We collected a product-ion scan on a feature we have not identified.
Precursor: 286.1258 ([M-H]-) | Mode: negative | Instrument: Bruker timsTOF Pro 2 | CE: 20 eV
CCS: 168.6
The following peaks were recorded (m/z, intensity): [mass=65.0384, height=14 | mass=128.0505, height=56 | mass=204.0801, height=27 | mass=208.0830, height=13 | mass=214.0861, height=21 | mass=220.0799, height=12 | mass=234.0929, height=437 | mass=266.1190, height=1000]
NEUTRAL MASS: 287.1333
NEUTRAL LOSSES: FH (hydrogen fluoride) to 266.1190
FORMULA: C14H19F2NO3
RDBE: 5
GROUPS: amide; methoxy; furan
SMILES: C1C(C(=O)NC(COC)c2ccc(C)o2)CCC1(F)F
